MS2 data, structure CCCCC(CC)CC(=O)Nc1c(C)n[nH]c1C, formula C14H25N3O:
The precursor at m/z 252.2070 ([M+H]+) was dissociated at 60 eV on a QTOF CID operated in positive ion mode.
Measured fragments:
Tall (over 30%): 95.0604
Medium (5 to 30%): 68.0497, 70.0522, 78.0337, 97.0637, 110.0721, 138.0647
Short (up to 5%): 69.0453, 71.0607, 83.0616, 96.0556
Ion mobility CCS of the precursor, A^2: 172.5
